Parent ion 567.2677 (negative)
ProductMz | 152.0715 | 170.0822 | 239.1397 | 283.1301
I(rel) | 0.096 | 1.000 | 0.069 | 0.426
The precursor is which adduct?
[2M-H]-
What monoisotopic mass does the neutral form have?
284.1372
Molecular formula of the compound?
C13H20N2O5
DBE:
5
Annotation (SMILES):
CC(C)N1CC(C(=O)N2CCOCC2C(=O)O)CC1=O
Instrument:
Bruker timsTOF Pro 2
CE:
40 eV
Collision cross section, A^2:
231.5
